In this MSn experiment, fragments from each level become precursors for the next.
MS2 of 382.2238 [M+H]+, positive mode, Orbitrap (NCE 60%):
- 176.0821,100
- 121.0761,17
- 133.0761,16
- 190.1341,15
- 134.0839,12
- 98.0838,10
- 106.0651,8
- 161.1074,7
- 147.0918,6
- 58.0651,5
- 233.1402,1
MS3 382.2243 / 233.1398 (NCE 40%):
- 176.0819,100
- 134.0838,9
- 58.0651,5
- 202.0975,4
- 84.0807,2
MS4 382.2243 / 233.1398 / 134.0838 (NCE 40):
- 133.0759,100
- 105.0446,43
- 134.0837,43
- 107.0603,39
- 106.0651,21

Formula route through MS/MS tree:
C21H28N5O2+, minus C9H11NO gives C12H17N4O+, minus C4H7N2O gives C8H10N2+
- Anyone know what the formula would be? C21H27N5O2
- SMILES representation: CN1CCN(c2ccc(CNC(=O)NC3c4ccccc4CC3O)cn2)CC1
